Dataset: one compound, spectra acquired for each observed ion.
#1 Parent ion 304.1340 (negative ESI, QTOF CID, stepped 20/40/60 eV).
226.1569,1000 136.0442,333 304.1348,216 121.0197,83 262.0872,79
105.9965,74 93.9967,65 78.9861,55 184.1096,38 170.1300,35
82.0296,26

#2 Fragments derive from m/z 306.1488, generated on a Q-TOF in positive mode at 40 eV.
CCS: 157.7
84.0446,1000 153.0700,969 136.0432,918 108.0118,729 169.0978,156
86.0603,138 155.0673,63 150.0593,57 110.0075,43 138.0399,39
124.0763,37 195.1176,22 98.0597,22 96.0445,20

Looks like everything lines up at 305.1413 from 304.1340 as [M-H]-, 305.1415 from 306.1488 as [M+H]+ neutral.
{"formula": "C12H23N3O4S", "fragments": "from the [M-H]- precursor, 262.0872 C9H16N3O4S-; 226.1569 C11H20N3O2-; 136.0442 C4H10NO2S-; 121.0197 C3H7NO2S-; 105.9965 C2H4NO2S-", "smiles": "CC(C)N(CCCNC(=O)C1CCC(=O)N1)S(C)(=O)=O"}
